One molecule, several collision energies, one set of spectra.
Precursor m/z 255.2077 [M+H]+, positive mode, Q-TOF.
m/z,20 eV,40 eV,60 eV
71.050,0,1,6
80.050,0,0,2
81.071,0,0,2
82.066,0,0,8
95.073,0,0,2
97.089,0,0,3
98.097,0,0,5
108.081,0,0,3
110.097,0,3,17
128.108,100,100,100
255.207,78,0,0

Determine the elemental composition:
C14H26N2O2
Library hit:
N-cyclohexyl-2-[3-(hydroxymethyl)pyrrolidin-1-yl]propanamide
Tentative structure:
CC(C(=O)NC1CCCCC1)N1CCC(CO)C1
